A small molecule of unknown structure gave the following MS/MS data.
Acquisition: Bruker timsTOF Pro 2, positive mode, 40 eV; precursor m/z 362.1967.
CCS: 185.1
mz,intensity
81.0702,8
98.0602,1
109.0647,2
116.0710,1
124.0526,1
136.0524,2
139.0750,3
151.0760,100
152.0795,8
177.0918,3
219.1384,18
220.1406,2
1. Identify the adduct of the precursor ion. [M+H]+
2. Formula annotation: C20H27NO5
3. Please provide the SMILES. COc1ccc(C2(C(=O)N3CCC(C(=O)O)C3)CCCCC2)cc1OC
